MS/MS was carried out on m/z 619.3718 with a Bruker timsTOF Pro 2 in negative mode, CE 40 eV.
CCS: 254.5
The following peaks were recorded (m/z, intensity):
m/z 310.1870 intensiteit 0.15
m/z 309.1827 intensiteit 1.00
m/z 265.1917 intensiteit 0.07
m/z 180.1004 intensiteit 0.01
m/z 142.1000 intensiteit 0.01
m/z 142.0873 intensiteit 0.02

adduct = [2M-H]-
neutral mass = 310.1893
precursor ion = C32H51N4O8-
fragments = 309.1827 C16H25N2O4-, 265.1917 C15H25N2O2-
formula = C16H26N2O4
rdbe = 5
groups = carboxylic acid, amide, lactam
smiles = CC(C)CN1CC(C(=O)NC2(C(=O)O)CCCCC2)CC1=O
